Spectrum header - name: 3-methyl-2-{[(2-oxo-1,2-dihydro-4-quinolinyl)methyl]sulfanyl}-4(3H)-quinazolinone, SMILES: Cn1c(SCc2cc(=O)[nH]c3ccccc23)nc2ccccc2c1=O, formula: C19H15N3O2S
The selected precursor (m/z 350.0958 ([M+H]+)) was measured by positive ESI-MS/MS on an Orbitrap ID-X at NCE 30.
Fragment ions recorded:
{mz 130.0647, rel 37, id C9H8N+ / mz 131.0634, rel 16 / mz 158.0597, rel 77, id C10H8NO+ / mz 159.0546, rel 31, id C9H7N2O+ / mz 161.0707, rel 39, id C9H9N2O+ / mz 178.0051, rel 100 / mz 190.0320, rel 55, id C10H8NOS+ / mz 220.0166, rel 11 / mz 293.0750, rel 21 / mz 319.0536, rel 43, id C18H11N2O2S+ / mz 350.0954, rel 88, id C19H16N3O2S+}
